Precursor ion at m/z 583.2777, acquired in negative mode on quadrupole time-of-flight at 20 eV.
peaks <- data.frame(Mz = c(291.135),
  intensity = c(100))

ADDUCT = [2M-H]-
NEUTRAL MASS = 292.1423
FORMULA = C15H20N2O4
